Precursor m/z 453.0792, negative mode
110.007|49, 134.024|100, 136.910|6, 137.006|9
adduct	[M+Cl]-
neutral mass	418.1100
formula	C22H18N4O3S
smiles	O=C(CSc1ccncc1)Nc1ccc(OCc2nnc(-c3ccccc3)o2)cc1
name	N-{4-[(5-PHENYL-1,3,4-OXADIAZOL-2-YL)METHOXY]PHENYL}-2-(PYRIDIN-4-YLSULFANYL)ACETAMIDE
instrument	Orbitrap ID-X
collision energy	NCE 60
